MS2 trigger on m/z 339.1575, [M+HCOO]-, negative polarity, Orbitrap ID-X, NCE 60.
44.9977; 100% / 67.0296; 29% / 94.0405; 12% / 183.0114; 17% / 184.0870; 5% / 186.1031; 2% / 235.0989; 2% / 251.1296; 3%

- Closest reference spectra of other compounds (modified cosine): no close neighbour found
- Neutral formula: C16H18N6
- Output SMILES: C(C)(C)c1ccc2ncnc(NCc3nccc(N)n3)c2c1
